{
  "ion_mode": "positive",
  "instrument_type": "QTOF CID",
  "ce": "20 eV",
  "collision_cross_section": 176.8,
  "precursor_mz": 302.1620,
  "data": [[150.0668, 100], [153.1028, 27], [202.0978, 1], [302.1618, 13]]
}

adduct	[M+H]+
neutral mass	301.1539
formula	C15H19N5O2
precursor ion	C15H20N5O2+
rdbe	9
smiles	CCc1ncc(NC(=O)C2CCOC2c2cnn(C)c2)cn1
